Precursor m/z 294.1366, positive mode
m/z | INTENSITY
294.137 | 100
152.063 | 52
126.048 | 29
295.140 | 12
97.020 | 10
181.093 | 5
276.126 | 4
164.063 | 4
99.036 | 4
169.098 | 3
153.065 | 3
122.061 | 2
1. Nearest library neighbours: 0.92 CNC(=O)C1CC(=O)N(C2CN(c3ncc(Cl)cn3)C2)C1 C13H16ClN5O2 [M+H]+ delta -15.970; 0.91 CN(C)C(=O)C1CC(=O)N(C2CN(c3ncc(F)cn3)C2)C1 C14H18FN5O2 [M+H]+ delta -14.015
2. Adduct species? [M+H]+
3. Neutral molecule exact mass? 293.1288
4. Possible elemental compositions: C13H16FN5O2 (+1.8 ppm), C8H17ClFN9 (+4.7 ppm), C8H16F5N5O (+6.2 ppm), C12H20FNO6 (+6.3 ppm); 21 CHNOPSFCl formulas within 10 ppm
5. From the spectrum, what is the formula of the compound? C13H16FN5O2
6. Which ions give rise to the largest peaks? 276.126 C13H15FN5O+; 169.098 C8H13N2O2+; 164.063 C8H7FN3+; 152.063 C7H7FN3+; 99.036 C4H4FN2+; 97.020 C4H2FN2+
7. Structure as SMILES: n1cc(F)cnc1N1CC(N2CC(C(=O)NC)CC2=O)C1
8. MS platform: Bruker timsTOF Pro 2
9. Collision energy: stepped 20/40/60 eV
10. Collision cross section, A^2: 157.8
